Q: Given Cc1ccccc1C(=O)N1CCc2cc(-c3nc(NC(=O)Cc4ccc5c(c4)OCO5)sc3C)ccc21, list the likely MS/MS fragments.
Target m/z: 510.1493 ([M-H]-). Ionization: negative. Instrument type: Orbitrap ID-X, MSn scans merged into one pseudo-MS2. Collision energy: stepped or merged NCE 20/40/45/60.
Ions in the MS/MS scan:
mz: 123.0451, int: 26 (C7H7O2-)
mz: 132.0216, int: 72 (C8H4O2-)
mz: 133.0294, int: 30 (C8H5O2-)
mz: 161.0243, int: 42 (C9H5O3-)
mz: 203.0458, int: 55
mz: 321.1053, int: 76 (C19H17N2OS-)
mz: 348.1158, int: 41
mz: 510.1472, int: 100 (C29H24N3O4S-)
